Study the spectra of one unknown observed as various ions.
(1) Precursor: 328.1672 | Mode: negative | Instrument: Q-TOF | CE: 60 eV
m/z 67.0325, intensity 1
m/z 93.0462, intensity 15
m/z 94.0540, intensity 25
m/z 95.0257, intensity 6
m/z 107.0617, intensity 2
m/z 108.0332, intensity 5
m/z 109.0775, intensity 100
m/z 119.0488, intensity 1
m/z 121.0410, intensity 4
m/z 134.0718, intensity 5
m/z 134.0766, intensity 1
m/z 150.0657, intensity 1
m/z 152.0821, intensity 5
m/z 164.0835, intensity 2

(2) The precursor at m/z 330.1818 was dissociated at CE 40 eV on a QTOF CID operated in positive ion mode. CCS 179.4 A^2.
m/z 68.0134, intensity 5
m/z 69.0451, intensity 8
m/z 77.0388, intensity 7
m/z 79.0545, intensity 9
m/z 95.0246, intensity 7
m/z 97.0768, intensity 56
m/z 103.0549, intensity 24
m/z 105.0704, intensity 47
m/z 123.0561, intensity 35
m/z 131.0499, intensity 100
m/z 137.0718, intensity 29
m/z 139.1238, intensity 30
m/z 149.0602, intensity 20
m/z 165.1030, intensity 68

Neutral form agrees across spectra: 329.1745 from 328.1672 as [M-H]-; 329.1745 from 330.1818 as [M+H]+.
Question: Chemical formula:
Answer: C18H23N3O3
Question: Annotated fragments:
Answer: from the [M-H]- precursor, 152.0821 C7H10N3O-; 134.0718 C7H8N3-; 109.0775 C6H9N2-; 94.0540 C5H6N2-; 93.0462 C5H5N2-
Question: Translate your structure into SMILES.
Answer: CCn1cc(C(=O)NCCc2ccc(C(=O)O)cc2)c(C(C)C)n1
